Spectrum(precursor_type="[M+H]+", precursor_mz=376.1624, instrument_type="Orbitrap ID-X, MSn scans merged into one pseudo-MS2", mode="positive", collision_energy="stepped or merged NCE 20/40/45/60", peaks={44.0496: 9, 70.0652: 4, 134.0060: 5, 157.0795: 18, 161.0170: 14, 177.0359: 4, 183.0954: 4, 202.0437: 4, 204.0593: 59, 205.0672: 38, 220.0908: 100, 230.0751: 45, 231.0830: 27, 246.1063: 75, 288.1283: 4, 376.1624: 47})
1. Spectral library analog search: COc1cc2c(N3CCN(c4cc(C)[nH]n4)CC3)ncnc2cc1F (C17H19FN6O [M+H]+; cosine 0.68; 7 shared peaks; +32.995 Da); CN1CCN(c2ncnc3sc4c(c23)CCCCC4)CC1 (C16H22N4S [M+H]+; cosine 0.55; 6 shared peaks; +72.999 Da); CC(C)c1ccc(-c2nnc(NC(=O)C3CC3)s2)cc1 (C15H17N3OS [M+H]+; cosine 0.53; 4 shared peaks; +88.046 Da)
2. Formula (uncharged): C18H25N5S2
3. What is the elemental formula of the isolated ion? C18H26N5S2+
4. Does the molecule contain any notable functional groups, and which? thioether, piperazine, thiophene, pyrimidine
5. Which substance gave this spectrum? MI-3
6. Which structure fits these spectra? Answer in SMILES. CC(C)c1cc2c(N3CCN(C4=NCC(C)(C)S4)CC3)ncnc2s1
